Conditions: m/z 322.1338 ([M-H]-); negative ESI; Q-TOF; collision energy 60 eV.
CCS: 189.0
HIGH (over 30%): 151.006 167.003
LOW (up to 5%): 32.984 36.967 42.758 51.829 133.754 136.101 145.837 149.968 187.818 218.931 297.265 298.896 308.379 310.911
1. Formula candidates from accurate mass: C14H27ClNO3P (-2.0 ppm), C13H25NO6S (+2.5 ppm), C16H22ClN3O2 (+3.2 ppm), C13H23ClF5N (-8.8 ppm); 35 CHNOPSFCl formulas within 10 ppm
2. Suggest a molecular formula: C16H22ClN3O2
3. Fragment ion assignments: 167.003 C7H4ClN2O-, 151.006 C7H4ClN2-
4. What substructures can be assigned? amide, lactam, aniline nitrogen, benzene ring, aryl chloride
5. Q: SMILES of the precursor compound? CCCNc1ccc(Cl)cc1NC(=O)C1CCCCC(=O)N1
